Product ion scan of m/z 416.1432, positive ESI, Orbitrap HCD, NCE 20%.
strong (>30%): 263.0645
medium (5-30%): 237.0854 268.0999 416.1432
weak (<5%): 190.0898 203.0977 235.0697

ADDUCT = [M+H]+
NEUTRAL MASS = 415.1366
FORMULA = C21H22FN3O3S
GROUPS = amide; methoxy; thioether; benzene ring; aryl fluoride
SMILES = COc1ccc(NC(=O)CSC2=NC(C)(C)N=C2c2cccc(F)c2)cc1OC
